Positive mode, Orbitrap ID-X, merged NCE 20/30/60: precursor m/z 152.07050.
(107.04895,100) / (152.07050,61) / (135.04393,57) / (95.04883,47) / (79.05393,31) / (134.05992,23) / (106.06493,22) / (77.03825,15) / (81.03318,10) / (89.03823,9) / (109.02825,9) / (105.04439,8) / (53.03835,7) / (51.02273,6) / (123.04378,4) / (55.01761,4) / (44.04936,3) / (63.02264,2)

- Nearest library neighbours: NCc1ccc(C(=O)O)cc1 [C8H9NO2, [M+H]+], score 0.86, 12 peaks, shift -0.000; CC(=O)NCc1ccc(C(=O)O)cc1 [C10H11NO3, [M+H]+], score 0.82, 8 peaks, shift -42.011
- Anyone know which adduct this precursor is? [M+H-H2O]+
- What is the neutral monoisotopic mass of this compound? 169.0739
- Possible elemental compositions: C8H11NO3 (-0.6 ppm), C6H13F2NS (+0.7 ppm)
- Elemental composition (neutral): C8H11NO3
- Compound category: Phenols / Benzenediols
- Compound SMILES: NCC(O)c1ccc(O)c(O)c1
- Assigned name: norepinephrine
